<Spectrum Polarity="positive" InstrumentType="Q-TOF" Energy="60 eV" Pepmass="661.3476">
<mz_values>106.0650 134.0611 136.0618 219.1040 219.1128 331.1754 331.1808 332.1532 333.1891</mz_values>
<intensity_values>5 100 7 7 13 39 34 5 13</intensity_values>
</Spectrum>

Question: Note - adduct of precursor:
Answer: [2M+H]+
Question: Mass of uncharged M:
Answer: 330.1692
Question: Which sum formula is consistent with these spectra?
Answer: C17H22N4O3
Question: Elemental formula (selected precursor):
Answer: C34H45N8O6+
Question: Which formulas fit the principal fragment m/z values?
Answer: 331.1754 C17H23N4O3+; 219.1128 C12H15N2O2+; 134.0611 C8H8NO+
Question: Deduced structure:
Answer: CCc1cnccc1C(=O)N1CCOC(c2nnc(C(C)C)o2)C1
